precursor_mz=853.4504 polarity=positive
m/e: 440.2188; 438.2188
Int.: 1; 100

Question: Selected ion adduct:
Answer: [2M+Na]+
Question: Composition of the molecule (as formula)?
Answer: C23H33N3O2S
Question: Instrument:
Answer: Bruker timsTOF Pro 2
Question: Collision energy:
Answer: 20/40/60 eV combined
Question: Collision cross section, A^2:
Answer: 287.4
